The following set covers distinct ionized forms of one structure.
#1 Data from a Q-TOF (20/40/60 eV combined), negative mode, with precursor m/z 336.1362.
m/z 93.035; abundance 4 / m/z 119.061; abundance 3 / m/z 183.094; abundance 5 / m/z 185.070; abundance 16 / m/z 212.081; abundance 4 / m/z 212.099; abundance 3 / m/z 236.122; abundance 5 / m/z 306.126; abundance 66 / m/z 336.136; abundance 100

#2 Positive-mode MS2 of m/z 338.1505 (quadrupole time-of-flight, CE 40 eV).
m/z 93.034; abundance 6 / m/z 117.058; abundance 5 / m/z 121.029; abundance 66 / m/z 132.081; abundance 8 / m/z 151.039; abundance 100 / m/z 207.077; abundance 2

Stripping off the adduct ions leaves 337.1435 from 336.1362 as [M-H]-; 337.1432 from 338.1505 as [M+H]+.
1. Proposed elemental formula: C19H19N3O3
2. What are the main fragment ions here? from the [M-H]- precursor, 306.126 C18H16N3O2-; 236.122 C15H14N3-; 93.035 C6H5O-
3. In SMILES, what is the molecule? n1(-c2ccc(C)cc2C)cc(NC(=O)c2occ3c2CCOC3)cn1
